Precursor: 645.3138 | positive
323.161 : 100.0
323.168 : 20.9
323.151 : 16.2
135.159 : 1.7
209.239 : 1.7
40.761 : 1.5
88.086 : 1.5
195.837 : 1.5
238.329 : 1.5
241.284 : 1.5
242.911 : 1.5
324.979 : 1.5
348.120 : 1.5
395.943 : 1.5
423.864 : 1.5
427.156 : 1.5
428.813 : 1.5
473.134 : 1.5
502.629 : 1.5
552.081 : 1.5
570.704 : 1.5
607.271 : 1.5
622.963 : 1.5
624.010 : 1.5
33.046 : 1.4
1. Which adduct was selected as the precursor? [2M+H]+
2. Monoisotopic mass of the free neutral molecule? 322.1542
3. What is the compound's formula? C17H18N6O
4. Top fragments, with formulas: 323.161 C17H19N6O+
5. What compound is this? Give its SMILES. Cc1cc(C(=O)N2CCn3c(Cc4ccccc4)nnc3C2)[nH]n1
6. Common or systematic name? 5-{3-benzyl-5H,6H,7H,8H-[1,2,4]triazolo[4,3-a]pyrazine-7-carbonyl}-3-methyl-1H-pyrazole
7. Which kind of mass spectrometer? Bruker timsTOF Pro 2
8. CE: 20 eV
9. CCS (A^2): 257.7
